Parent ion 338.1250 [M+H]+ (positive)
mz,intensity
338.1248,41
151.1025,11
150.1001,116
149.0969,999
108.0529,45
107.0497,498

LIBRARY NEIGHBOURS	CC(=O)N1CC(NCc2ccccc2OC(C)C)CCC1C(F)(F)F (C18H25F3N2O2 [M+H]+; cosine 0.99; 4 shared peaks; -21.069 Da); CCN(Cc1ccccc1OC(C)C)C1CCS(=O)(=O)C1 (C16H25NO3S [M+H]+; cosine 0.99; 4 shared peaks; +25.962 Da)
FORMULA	C17H23NO2S2
PRECURSOR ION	C17H24NO2S2+
FRAGMENTS	149.0969 C10H13O+; 107.0497 C7H7O+
SMILES	CC(C)Oc1ccccc1CS(=O)Cc1csc(C(C)C)n1
INSTRUMENT	Bruker timsTOF Pro 2
COLLISION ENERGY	20 eV
CCS	172.3
